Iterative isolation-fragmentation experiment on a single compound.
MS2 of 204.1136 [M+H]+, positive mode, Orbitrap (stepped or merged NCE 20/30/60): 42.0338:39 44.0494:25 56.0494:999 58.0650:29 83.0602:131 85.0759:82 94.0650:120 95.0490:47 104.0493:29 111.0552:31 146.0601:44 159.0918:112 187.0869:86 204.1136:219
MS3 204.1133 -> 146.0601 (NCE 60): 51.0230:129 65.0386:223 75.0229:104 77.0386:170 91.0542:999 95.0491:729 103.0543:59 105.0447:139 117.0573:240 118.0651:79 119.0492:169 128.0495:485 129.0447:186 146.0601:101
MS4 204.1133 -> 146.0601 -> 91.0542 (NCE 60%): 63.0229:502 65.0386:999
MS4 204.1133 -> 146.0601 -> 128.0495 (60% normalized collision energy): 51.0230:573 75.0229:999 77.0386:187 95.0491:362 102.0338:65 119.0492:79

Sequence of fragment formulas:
C11H14N3O+ -(C2H6N2)-> C9H8NO+ -(C2HNO)-> C7H7+
C11H14N3O+ -(C2H6N2)-> C9H8NO+ -(H2O)-> C9H6N+
formula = C11H13N3O
smiles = Cc1c(N)c(=O)n(-c2ccccc2)n1C
name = 4-Aminoantipyrine
